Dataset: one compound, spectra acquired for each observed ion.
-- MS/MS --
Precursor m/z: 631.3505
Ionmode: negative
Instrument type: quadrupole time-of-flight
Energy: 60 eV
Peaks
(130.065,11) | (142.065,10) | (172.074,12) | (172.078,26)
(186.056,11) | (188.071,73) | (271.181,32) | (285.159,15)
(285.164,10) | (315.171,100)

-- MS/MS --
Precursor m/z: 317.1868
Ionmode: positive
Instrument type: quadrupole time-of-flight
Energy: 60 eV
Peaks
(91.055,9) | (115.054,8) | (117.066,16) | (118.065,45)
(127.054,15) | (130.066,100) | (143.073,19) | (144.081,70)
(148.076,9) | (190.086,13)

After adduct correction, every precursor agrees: 316.1789 from 631.3505 as [2M-H]-, 316.1795 from 317.1868 as [M+H]+.
formula	C18H24N2O3
fragments	from the [M+H]+ precursor, 144.081 C10H10N+; 143.073 C10H9N+; 130.066 C9H8N+; 127.054 C10H7+; 118.065 C8H8N+
smiles	CC1CCN(C(=O)CN2CC(CC(=O)O)c3ccccc32)CC1
name	2-{1-[2-(4-methylpiperidin-1-yl)-2-oxoethyl]-2,3-dihydro-1H-indol-3-yl}acetic acid
